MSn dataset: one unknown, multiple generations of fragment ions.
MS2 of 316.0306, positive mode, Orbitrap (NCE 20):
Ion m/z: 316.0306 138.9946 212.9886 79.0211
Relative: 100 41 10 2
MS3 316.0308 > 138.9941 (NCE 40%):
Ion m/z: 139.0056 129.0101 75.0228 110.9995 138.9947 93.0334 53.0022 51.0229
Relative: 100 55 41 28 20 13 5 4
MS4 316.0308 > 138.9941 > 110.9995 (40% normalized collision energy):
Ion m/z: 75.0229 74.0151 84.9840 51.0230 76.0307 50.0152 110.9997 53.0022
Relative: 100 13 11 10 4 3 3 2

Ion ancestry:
C15H11ClN3OS+ -(C8H7N3S)-> C7H4ClO+ -(CO)-> C6H4Cl+
{"adduct": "[M+H]+", "formula": "C15H10ClN3OS", "smiles": "O=C(Nc1nc(-c2ccccc2)ns1)c1ccccc1Cl", "name": "2-chloro-N-(3-phenyl-1,2,4-thiadiazol-5-yl)benzamide"}
